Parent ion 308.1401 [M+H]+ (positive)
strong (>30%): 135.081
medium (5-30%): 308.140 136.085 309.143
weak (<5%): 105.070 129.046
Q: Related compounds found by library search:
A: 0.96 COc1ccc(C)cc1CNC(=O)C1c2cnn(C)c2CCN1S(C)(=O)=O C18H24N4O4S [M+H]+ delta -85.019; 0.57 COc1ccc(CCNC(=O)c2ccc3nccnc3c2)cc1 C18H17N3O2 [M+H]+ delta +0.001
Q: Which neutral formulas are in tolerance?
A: C12H23Cl2N5 (-0.7 ppm), C7H20ClF2N7O2 (-2.2 ppm), C18H17N3O2 (+2.4 ppm), C10H18F5N3O2 (+2.9 ppm), C8H15F2N9O2 (+3.7 ppm); 30 CHNOPSFCl formulas within 10 ppm
Q: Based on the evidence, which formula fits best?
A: C18H17N3O2
Q: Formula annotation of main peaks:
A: 135.081 C9H11O+; 105.070 C8H9+
Q: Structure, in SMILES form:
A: COc1ccccc1CCNC(=O)c1cnc2ccccc2n1
Q: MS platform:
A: Bruker timsTOF Pro 2
Q: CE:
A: 20 eV
Q: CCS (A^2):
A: 171.7
